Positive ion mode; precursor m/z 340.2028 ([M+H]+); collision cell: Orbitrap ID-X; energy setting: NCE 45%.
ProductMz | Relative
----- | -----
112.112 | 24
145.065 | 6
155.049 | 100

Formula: C20H25N3O2
Fragments: 155.049 C11H7O+, 112.112 C7H14N+
Smiles: CN1CCC(CNC(=O)CNC(=O)c2ccc3ccccc3c2)CC1
